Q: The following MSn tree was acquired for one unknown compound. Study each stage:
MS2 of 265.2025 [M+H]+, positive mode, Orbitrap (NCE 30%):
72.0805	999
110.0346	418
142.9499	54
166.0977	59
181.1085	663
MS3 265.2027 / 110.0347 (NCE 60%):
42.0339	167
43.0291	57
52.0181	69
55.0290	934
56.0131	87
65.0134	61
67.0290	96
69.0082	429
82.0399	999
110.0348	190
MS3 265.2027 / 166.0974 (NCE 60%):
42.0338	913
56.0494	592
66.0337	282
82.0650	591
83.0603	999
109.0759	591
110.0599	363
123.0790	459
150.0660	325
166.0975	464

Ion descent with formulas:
C14H25N4O+, minus C10H21N gives C4H4N3O+
Best-fit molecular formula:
C14H24N4O
Which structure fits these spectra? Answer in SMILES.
C(C)(CC(C)C)n1nccc1NC(=O)N1CC(C)C1
